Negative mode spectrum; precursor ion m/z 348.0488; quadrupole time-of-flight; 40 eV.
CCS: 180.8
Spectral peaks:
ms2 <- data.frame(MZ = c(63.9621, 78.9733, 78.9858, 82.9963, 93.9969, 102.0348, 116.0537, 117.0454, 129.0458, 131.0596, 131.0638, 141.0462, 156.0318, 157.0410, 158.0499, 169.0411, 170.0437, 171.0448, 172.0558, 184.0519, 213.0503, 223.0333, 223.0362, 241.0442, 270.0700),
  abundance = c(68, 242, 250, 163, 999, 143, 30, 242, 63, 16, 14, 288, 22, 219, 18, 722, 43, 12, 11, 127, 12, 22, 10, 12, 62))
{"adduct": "[M-H]-", "formula": "C15H15N3O3S2", "smiles": "CS(=O)(=O)N(CC(=O)NCc1cccs1)c1cccc(C#N)c1", "name": "2-[N-(3-cyanophenyl)methanesulfonamido]-N-[(thiophen-2-yl)methyl]acetamide"}
